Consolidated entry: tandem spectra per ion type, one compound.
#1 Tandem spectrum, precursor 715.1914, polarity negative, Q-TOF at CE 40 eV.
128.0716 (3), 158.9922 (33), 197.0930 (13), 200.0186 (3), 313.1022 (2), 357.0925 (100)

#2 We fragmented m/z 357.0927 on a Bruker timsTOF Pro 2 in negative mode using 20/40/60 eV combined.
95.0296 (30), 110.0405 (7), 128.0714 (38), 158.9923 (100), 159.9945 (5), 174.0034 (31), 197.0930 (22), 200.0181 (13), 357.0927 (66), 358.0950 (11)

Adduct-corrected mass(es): 358.0993 from 715.1914 as [2M-H]-; 358.1000 from 357.0927 as [M-H]-.
{"formula": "C15H19FN2O5S", "fragments": "from the [M-H]- precursor, 197.0930 C9H13N2O3-, 174.0034 C6H5FNO2S-, 158.9923 C6H4FO2S-, 128.0714 C6H10NO2-, 95.0296 C6H4F-", "name": "1-[2-(4-fluorobenzenesulfonamido)propanamido]cyclopentane-1-carboxylic acid", "smiles": "CC(NS(=O)(=O)c1ccc(F)cc1)C(=O)NC1(C(=O)O)CCCC1"}
